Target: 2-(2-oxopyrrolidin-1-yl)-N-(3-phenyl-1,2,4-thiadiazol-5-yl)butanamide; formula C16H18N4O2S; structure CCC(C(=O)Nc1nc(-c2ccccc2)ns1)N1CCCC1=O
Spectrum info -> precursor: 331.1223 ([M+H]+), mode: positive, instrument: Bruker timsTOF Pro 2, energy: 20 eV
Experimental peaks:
S [>30%] at m/z 126.0918 [C7H12NO+], 154.0868 [C8H12NO2+].
M [5-30%] at m/z 142.0656, 178.0438 [C8H8N3S+], 331.1232 [C16H19N4O2S+].
W [<5%] at m/z 86.0601 [C4H8NO+], 152.0711 [C8H10NO2+], 246.0707 [C12H12N3OS+].
Ion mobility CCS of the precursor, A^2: 178.8
